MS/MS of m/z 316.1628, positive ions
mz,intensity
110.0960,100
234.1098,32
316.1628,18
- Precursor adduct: [M+H]+
- Monoisotopic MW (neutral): 315.1558
- Give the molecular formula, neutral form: C15H20F3N3O
- Calculate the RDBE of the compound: 6
- Contained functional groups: amide, piperidine, pyrrolidine, pyrazole, trifluoromethyl
- Give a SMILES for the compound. Cc1cnn(C2CC3CCC(C2)N3C(=O)CCC(F)(F)F)c1
- Which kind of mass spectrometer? Orbitrap ID-X
- CE: NCE 30
